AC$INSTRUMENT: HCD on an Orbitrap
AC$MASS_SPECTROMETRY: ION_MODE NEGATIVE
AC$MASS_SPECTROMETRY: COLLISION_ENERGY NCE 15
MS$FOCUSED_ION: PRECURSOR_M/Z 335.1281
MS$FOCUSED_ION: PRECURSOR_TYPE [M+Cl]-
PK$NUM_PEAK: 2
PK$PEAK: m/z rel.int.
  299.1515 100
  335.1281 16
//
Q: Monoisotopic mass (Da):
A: 300.1586
Q: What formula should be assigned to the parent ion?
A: C16H20ClN4O2-
Q: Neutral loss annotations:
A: ClH (hydrogen chloride) to 299.1515
Q: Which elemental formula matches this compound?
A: C16H20N4O2
Q: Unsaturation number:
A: 9
Q: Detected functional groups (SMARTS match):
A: amide; ketone; benzene ring
Q: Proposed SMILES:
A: CC(=O)c1cccc(NC(=O)CC(C)n2nc(C)nc2C)c1
